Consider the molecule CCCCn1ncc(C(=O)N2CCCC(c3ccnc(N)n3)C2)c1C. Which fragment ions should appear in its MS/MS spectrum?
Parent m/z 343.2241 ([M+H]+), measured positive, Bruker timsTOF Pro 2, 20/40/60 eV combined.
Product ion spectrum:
large [>30%]:
109.040 [C5H5N2O+], 165.104 [C9H13N2O+], 343.224 [C18H27N6O+]
medium [5-30%]:
205.110 [C10H13N4O+]
Ion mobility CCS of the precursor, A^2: 185.1
